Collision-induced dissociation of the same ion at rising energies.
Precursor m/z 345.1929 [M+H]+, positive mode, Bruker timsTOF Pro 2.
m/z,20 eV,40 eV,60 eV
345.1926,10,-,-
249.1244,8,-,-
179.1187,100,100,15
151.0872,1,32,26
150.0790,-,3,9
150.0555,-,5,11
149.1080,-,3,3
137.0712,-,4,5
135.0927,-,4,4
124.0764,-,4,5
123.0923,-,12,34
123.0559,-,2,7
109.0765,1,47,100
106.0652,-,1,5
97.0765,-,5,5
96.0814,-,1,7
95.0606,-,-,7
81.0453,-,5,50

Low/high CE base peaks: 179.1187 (C10H15N2O+) / 109.0765 (C6H9N2+).
fragments: 179.1187 C10H15N2O+; 151.0872 C8H11N2O+; 150.0555 C8H8NO2+; 123.0923 C7H11N2+; 109.0765 C6H9N2+; 81.0453 C4H5N2+
formula: C18H24N4O3
smiles: CCn1cc(C2OCCCC2NC(=O)c2noc3c2CCCC3)cn1
